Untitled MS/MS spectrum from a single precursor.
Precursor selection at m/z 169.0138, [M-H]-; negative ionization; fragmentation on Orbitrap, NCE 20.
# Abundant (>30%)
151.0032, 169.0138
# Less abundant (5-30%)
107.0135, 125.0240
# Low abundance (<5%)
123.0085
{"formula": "C7H6O5", "class": "Benzenoids > Benzene and substituted derivatives > Benzoic acids and derivatives", "smiles": "O=C(O)c1ccc(O)c(O)c1O", "name": "2,3,4-TRIHYDROXYBENZOIC ACID"}
